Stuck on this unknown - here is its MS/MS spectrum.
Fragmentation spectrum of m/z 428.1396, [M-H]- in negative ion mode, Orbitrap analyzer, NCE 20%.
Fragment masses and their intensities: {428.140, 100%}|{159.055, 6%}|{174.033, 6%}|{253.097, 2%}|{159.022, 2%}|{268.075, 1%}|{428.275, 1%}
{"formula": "C20H23N5O4S", "groups": "amide, sulfonamide, benzene ring, piperidine, imidazole", "smiles": "CCn1cnc(S(=O)(=O)N2CCC(C(=O)Nc3cccc(-c4ccno4)c3)CC2)c1", "name": "1-[(1-ETHYL-1H-IMIDAZOL-4-YL)SULFONYL]-N-[3-(1,2-OXAZOL-5-YL)PHENYL]PIPERIDINE-4-CARBOXAMIDE"}
